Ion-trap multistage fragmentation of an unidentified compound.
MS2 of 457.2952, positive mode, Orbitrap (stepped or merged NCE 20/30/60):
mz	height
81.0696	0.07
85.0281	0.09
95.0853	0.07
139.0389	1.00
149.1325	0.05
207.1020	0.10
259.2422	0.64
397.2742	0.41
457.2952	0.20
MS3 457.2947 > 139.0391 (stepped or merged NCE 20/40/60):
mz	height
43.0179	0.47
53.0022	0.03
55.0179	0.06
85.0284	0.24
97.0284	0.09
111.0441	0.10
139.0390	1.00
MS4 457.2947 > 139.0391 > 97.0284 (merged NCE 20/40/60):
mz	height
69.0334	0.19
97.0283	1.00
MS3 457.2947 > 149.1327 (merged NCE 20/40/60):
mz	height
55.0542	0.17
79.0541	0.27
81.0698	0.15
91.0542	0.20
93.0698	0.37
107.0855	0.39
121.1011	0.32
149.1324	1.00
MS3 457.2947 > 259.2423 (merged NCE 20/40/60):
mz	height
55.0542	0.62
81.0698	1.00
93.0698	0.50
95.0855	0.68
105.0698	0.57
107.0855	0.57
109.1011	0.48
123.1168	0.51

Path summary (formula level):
C28H41O5+ -(C21H34O2)-> C7H7O3+ -(C2H2O)-> C5H5O2+
C28H41O5+ -(C17H24O5)-> C11H17+
C28H41O5+ -(C9H10O5)-> C19H31+
{"adduct": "[M+H]+", "formula": "C28H40O5", "smiles": "CC1(C)C(OC(C)=O)CCC2(C)C1CCC1(C)C3Cc4c(oc(C)cc4=O)OC3(C)CCC12", "name": "Chevalone C"}
